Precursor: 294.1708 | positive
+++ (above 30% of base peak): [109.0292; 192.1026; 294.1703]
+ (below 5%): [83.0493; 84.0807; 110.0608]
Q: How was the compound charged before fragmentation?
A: [M+H]+
Q: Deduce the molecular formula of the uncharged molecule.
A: C16H23NO4
Q: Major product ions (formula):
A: 192.1026 C11H14NO2+, 109.0292 C6H5O2+
Q: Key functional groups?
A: amide, piperidine, furan
Q: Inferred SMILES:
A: Cc1occc1C(=O)N1CCC(OCC2CCOC2)CC1
Q: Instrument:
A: Bruker timsTOF Pro 2
Q: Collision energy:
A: 20 eV
Q: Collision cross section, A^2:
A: 160.0
